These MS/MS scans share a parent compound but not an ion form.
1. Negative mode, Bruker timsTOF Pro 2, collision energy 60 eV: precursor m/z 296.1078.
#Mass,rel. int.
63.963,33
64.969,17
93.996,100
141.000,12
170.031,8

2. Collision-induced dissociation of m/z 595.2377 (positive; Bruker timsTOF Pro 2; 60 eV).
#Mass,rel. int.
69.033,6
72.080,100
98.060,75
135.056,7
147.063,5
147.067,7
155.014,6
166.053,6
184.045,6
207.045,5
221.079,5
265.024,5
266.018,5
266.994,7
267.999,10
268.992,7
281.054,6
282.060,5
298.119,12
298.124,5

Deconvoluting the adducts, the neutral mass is 297.1151 from 296.1078 as [M-H]-, 297.1152 from 595.2377 as [2M+H]+.
Which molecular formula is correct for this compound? C13H19N3O3S
Label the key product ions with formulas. from the [2M+H]+ precursor, 98.060 C5H8NO+; 72.080 C4H10N+; 69.033 C4H5O+
Which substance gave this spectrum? N-{[3-(methylsulfamoyl)phenyl]methyl}pyrrolidine-1-carboxamide
Proposed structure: c1cc(CNC(=O)N2CCCC2)cc(S(=O)(=O)NC)c1
